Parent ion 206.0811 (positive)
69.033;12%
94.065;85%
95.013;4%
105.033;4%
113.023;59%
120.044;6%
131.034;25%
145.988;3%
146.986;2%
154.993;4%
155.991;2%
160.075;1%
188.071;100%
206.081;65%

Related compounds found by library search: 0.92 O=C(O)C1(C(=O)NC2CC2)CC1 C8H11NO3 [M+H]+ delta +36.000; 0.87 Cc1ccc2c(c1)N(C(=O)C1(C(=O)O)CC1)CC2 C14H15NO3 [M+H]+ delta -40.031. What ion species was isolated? [M+H]+. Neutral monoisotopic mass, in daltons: 205.0739. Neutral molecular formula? C11H11NO3. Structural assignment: c1ccc(NC(=O)C2(C(=O)O)CC2)cc1. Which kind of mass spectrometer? Orbitrap ID-X. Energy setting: NCE 15.
